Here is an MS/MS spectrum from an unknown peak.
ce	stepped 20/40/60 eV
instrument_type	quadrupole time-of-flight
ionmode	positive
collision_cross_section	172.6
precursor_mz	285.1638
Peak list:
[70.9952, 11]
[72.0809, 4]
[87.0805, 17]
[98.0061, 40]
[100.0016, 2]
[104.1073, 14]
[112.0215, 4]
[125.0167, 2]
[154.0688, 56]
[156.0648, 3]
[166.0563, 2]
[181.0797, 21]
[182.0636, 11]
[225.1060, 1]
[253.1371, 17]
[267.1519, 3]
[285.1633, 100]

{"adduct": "[M+H]+", "formula": "C14H24N2O2S", "smiles": "CCC(COC)NC(=O)Cc1csc(C(C)(C)C)n1"}
